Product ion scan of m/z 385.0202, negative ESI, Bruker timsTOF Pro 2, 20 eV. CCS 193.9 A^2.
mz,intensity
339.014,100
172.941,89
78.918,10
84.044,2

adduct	[M+HCOO]-
formula	C14H14BrFN2O2
fragments	339.014 C14H13BrFN2O2-, 172.941 C6H3BrF-, 78.918 Br-
groups	amide; benzene ring; aryl fluoride; aryl bromide
smiles	O=C(NC1CN(C(=O)c2cccc(Br)c2F)C1)C1CC1
